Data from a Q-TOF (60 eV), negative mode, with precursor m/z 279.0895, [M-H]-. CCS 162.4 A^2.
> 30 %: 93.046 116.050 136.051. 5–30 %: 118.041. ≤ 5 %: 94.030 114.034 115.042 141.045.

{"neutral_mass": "280.0960", "formula": "C15H12N4O2", "precursor_ion": "C15H11N4O2-", "fragments": "141.045 C9H5N2-, 136.051 C6H6N3O-, 118.041 C6H4N3-, 116.050 C8H6N-, 93.046 C5H5N2-", "rdbe": "12", "smiles": "NC(=O)c1ccc(NC(=O)c2cccc3cc[nH]c23)cn1", "name": "N-(6-carbamoylpyridin-3-yl)-1H-indole-7-carboxamide"}
